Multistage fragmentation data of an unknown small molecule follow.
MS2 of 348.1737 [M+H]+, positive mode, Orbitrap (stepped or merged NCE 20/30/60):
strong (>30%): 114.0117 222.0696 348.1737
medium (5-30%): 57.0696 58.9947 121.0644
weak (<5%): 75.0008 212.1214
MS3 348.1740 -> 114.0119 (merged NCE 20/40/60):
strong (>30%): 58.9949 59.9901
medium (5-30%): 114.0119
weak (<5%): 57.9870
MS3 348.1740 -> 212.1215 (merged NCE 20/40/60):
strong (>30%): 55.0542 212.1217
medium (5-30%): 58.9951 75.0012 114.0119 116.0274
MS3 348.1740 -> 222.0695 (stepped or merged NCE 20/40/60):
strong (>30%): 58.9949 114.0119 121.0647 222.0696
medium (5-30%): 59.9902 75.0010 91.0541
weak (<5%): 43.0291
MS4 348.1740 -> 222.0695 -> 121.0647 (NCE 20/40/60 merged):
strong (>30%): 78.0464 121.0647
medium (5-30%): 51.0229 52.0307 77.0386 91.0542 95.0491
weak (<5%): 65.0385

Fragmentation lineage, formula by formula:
C18H26N3O2S+ -(C15H22O2)-> C3H4N3S+
C18H26N3O2S+ -(C8H8O2)-> C10H18N3S+
C18H26N3O2S+ -(C8H14O)-> C10H12N3OS+ -(C2H3N3S)-> C8H9O+
Question: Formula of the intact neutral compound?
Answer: C18H25N3O2S
Question: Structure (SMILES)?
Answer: CCCCC(CC)C(=O)Nc1nnc(Cc2ccc(OC)cc2)s1
